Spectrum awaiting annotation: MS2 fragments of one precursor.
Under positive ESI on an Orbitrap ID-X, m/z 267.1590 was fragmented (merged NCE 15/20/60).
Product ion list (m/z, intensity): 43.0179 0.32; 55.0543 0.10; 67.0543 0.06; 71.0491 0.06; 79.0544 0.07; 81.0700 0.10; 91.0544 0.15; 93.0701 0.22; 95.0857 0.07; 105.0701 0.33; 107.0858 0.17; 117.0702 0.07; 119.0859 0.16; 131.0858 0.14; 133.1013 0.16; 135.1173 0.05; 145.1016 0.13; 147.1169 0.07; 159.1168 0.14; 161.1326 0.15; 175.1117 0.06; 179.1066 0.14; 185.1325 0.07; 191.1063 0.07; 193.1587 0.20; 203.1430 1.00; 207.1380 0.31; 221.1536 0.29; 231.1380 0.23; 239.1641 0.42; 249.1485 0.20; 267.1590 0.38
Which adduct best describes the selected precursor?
[M+H]+
Determine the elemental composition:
C15H22O4
Name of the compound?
Deoxyartemisinin
In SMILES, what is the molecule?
CC1CCC2C(C)C(=O)OC3OC4(C)CCC1C32O4
